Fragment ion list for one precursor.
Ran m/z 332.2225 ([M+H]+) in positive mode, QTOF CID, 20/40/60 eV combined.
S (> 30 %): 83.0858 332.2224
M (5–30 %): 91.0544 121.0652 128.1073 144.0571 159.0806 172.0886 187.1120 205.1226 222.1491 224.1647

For [M+H]+ the neutral molecule weighs 332.2225 - 1.0073 = 331.2152.
14 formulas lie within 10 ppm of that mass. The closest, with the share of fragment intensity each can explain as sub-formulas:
C13H29N7OS -0.6 ppm, 62%
C20H29NO3 +1.4 ppm, 100%
C14H30N5O2P +4.6 ppm, 70%
C13H26FN7O2 +6.1 ppm, 74%
C16H25N7O +9.6 ppm, 72%
The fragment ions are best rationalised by C20H29NO3 (delta +1.4 ppm, RDBE 7).
Observed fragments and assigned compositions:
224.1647 C13H22NO2+, loss of C7H8O
222.1491 C13H20NO2+, loss of C7H10O
205.1226 C13H17O2+, loss of C7H13NO
187.1120 C13H15O+, loss of C7H15NO2
128.1073 C7H14NO+, loss of C13H16O2
121.0652 C8H9O+, loss of C12H21NO2
83.0858 C6H11+, loss of C14H19NO3
Structural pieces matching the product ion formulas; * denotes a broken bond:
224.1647 *C1(CNC(=O)C2CCCCC2)CCOCC1
205.1226 *CC1(c2ccccc2OC)CCOCC1
128.1073 *NC(=O)C1CCCCC1
83.0858 *C1CCCCC1
Note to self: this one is C1CC(CNC(=O)C2CCCCC2)(c2ccccc2OC)CCO1, C20H29NO3.
